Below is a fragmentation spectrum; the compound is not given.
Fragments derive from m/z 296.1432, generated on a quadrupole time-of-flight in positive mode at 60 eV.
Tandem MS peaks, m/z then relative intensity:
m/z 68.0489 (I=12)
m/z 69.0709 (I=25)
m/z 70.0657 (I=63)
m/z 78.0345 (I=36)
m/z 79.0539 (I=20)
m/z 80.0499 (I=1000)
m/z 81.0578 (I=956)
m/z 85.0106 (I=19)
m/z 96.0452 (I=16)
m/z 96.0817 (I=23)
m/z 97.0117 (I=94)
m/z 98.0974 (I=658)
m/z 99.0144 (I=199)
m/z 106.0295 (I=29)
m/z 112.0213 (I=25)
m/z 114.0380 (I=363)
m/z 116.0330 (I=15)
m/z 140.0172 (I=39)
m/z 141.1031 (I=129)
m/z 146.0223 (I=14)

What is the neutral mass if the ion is [M+H]+? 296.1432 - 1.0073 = 295.1359 Da.
Against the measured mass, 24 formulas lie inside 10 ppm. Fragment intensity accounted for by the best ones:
C14H21N3O2S +1.6 ppm, 98%
C11H22FN3O3S -2.3 ppm, 95%
C12H26NO3PS -4.0 ppm, 91%
C9H22ClN7S +4.5 ppm, 93%
C12H20F3N3S +9.9 ppm, 93%
Fragment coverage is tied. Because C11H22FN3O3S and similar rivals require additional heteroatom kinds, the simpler C14H21N3O2S is chosen (+1.6 ppm; RDBE 6).
Explaining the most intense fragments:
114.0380 C5H8NS+, loss of C9H14N2O2
99.0144 C4H5NS+, loss of C10H17N2O2
98.0974 C6H12N+, loss of C8H10N2O2S
81.0578 C5H7N+, loss of C9H15N2O2S
80.0499 C5H6N+, loss of C9H16N2O2S
Spectrum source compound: s1c(C)ccc1NC(=O)NCC1CCN(C(C)=O)CC1, C14H21N3O2S.
